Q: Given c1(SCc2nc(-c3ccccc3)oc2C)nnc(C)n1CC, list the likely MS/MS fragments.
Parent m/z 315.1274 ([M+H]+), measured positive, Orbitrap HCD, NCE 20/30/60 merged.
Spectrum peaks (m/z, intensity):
strong: 172.076 [C11H10NO+]. medium: 104.049,144.059 [C5H10N3S+],315.127 [C16H19N4OS+]. weak: 43.018,69.033,116.027 [C3H6N3S+].
